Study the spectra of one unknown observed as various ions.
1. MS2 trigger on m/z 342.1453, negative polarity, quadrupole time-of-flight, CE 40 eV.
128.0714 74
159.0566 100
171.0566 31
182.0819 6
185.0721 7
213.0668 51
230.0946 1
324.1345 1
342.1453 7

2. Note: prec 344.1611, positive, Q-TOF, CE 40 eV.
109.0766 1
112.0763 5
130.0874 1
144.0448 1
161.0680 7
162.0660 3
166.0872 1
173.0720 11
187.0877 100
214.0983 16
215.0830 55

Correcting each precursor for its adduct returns 343.1526 from 342.1453 as [M-H]-; 343.1538 from 344.1611 as [M+H]+.
Assigned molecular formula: C18H21N3O4
Give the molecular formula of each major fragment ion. from the [M-H]- precursor, 213.0668 C12H9N2O2-, 185.0721 C11H9N2O-, 171.0566 C10H7N2O-, 159.0566 C9H7N2O-, 128.0714 C6H10NO2-
Proposed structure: O=C(CCCc1nc2ccccc2c(=O)[nH]1)NC1CCC(C(=O)O)C1
